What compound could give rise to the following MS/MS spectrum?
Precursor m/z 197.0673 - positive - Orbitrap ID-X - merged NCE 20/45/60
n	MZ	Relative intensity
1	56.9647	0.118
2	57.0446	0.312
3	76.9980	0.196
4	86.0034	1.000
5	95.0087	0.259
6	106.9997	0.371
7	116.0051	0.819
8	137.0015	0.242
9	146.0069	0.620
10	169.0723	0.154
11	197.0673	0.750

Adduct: [M+H]+
Precursor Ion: C7H9N4O3+
Fragments: 169.0723 C6H9N4O2+
Neutral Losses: CO (carbon monoxide) to 169.0723
Formula: C7H8N4O3
Groups: imidazole, pyrimidine
Name: 1,3-Dimethyluric acid
Smiles: Cn1c(=O)c2[nH]c(=O)[nH]c2n(C)c1=O
